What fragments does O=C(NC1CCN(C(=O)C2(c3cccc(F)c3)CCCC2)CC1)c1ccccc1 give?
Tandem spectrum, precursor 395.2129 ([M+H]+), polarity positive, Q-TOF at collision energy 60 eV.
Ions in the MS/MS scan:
# m/z;Int. %;annotation
83.029;3;
105.034;6;C7H5O+
109.045;100;C7H6F+
163.092;7;C11H12F+
